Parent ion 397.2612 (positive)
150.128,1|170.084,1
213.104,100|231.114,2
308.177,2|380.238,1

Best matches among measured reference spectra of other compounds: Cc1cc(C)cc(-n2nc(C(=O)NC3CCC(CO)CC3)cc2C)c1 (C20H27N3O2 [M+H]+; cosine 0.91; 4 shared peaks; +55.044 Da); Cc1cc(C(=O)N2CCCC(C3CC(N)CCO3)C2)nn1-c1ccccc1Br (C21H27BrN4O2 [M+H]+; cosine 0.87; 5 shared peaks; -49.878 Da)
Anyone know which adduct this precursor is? [M+H]+
Deduce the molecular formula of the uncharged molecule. C23H32N4O2
What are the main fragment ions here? 213.104 C13H13N2O+
What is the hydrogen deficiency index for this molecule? 10
Please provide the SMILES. Cc1cc(C)cc(-n2nc(C(=O)N3CCCC(C4CC(N)CCO4)C3)cc2C)c1
Which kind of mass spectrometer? Bruker timsTOF Pro 2
CE: 40 eV
CCS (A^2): 204.3
